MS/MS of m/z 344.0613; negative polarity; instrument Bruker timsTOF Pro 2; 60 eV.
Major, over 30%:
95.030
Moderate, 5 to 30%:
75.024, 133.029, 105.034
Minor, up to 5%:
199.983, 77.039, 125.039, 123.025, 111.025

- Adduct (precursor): [M-H]-
- What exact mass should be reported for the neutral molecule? 345.0682
- Formulas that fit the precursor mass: C14H16FNO6S (+1.0 ppm), C10H18ClFN3O5P (+8.4 ppm), C8H17Cl2N7O4 (-9.7 ppm); 92 CHNOPSFCl formulas within 10 ppm
- Neutral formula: C14H16FNO6S
- Fragment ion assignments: 133.029 C8H5O2-, 95.030 C6H4F-, 75.024 C6H3-
- Which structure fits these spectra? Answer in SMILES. COC(=O)c1c(F)cccc1S(=O)(=O)N1CCCC1(C)C(=O)O
